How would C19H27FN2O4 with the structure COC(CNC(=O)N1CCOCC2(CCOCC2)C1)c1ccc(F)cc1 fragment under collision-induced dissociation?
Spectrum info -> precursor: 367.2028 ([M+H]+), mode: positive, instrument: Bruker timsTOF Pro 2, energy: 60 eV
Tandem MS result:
mz,intensity,formula
77.0395,92,
79.0550,100,
81.0705,87,C6H9+
88.0399,34,C3H6NO2+
91.0547,66,C7H7+
93.0707,44,
111.0811,31,C7H11O+
172.1340,41,C9H18NO2+
Collision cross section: 181.4
